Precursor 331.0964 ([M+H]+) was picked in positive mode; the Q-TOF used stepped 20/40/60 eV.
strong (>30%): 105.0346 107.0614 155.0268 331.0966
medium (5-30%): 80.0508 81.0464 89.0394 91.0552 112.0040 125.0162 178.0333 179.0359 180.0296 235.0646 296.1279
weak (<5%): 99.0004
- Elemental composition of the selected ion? C16H16ClN4O2+
- Formula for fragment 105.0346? C7H5O+
- Parent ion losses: Cl (a chlorine radical) to 296.1279
- What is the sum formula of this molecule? C16H15ClN4O2
- How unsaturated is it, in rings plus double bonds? 11
- Proper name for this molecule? 3-[(2-chloro-3-methoxyphenyl)methyl]-5-[1-(1H-pyrazol-1-yl)cyclopropyl]-1,2,4-oxadiazole
- Structure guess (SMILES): COc1cccc(Cc2noc(C3(n4cccn4)CC3)n2)c1Cl
